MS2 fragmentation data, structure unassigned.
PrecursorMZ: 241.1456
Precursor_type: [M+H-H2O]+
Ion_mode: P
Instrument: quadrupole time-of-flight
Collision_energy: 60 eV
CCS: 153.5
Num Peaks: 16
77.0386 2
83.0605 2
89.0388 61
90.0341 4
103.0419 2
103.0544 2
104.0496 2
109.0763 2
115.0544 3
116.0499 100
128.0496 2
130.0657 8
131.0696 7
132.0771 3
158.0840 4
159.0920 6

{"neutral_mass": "258.1481", "formula": "C14H18N4O", "groups": "amide, aniline nitrogen, benzene ring, pyrazole", "smiles": "Cc1[nH]ncc1C(=O)NC(C)CNc1ccccc1"}
